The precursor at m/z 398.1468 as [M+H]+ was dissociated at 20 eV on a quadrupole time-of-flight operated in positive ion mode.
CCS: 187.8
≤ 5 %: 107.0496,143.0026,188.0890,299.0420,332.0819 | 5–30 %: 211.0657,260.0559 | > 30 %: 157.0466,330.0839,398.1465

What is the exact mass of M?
397.1384
Annotated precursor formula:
C17H22F2N5O2S+
For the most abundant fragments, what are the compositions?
330.0839 C12H14F2N5O2S+, 260.0559 C11H12F2NO2S+, 157.0466 C8H7F2O+, 143.0026 C3H3N4OS+
Fragment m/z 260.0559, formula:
C11H12F2NO2S+
What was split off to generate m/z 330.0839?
C5H8
Are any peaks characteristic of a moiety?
107.0496 = hydroxybenzyl
What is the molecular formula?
C17H21F2N5O2S
Determine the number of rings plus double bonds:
9
Functional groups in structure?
amide, thioether, benzene ring
Best-matching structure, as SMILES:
CN(Cc1ccc(OC(F)F)cc1)C(=O)CSc1nnnn1C1CCCC1
